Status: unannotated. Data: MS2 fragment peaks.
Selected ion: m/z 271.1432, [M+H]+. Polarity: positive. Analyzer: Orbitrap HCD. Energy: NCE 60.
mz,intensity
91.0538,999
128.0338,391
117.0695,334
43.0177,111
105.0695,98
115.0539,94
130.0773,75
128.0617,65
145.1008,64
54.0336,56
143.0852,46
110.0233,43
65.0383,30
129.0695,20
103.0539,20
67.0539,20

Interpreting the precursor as [M+H]+ gives M = 271.1432 - 1.0073, i.e. 270.1359 Da.
Candidate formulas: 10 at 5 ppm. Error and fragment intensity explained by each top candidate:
C11H19ClN6 -0.2 ppm, 69%
C9H15FN8O +2.4 ppm, 82%
C16H18N2O2 -3.3 ppm, 84%
C7H20FN6O2P -3.8 ppm, 38%
Coverage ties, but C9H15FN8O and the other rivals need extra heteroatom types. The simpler C16H18N2O2 is right (-3.3 ppm; RDBE 9).
Key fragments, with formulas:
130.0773 C10H10+, loss of C6H9N2O2
117.0695 C9H9+, loss of C7H10N2O2
115.0539 C9H7+, loss of C7H12N2O2
105.0695 C8H9+, loss of C8H10N2O2
91.0538 C7H7+, loss of C9H12N2O2; benzyl/tropylium
Verdict: Cc1cc(C(=O)N2CCC(Cc3ccccc3)C2)no1 (formula C16H18N2O2).
